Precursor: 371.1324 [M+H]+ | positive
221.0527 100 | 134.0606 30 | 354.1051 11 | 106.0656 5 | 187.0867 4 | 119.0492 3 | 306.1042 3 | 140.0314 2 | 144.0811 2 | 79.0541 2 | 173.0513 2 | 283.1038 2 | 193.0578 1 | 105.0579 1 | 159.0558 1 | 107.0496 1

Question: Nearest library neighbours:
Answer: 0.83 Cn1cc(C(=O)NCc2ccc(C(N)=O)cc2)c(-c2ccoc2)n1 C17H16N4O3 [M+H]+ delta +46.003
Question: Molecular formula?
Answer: C19H16F2N4O2
Question: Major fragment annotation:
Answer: 354.1051 C19H14F2N3O2+, 221.0527 C11H7F2N2O+, 119.0492 C8H7O+, 106.0656 C7H8N+
Question: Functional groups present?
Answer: amide, benzene ring, pyrazole, aryl fluoride
Question: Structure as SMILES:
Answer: NC(=O)c1cccc(CNC(=O)c2nn(-c3c(F)cccc3F)cc2C)c1
Question: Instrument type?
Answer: Bruker timsTOF Pro 2
Question: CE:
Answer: 40 eV
Question: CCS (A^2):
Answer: 182.8
